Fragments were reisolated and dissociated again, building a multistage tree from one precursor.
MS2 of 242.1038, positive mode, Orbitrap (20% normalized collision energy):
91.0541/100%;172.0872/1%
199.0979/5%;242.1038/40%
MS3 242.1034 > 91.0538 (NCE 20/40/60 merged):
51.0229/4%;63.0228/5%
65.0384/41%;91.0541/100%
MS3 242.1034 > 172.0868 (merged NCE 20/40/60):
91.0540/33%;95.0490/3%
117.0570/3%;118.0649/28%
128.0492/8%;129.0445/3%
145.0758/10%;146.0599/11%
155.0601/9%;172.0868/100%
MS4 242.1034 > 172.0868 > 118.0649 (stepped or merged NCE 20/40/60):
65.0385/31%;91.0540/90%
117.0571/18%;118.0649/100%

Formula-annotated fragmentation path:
C12H12N5O+ -(C5H5N5O)-> C7H7+
1. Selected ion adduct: [M+H]+
2. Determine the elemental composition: C12H11N5O
3. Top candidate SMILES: Nc1nc(OCc2ccccc2)c2[nH]cnc2n1
4. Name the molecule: o6-benzylguanine
